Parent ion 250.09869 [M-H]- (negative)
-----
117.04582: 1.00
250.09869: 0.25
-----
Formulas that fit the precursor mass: C15H13N3O (+0.4 ppm), C7H14F5N3O (+1.0 ppm), C12H14FN3O2 (-4.1 ppm); 5 CHNOPSFCl formulas within 5 ppm. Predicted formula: C15H13N3O. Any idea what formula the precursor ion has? C15H12N3O-. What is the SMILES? O=C(NCc1ccccc1)c1c[nH]c2ncccc12. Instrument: Orbitrap ID-X, MSn scans merged into one pseudo-MS2. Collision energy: merged NCE 20/40/45/60.
